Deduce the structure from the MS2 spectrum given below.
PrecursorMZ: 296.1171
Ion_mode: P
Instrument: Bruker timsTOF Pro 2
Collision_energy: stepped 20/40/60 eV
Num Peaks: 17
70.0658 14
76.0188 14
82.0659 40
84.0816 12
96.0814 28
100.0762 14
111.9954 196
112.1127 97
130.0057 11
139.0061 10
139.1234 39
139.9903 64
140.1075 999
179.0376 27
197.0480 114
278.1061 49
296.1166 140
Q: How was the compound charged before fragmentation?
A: [M+H]+
Q: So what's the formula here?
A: C14H18ClN3O2
Q: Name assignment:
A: 5-chloro-N-[2-(2-oxopiperidin-1-yl)propyl]pyridine-2-carboxamide
Q: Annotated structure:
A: CC(CNC(=O)c1ccc(Cl)cn1)N1CCCCC1=O
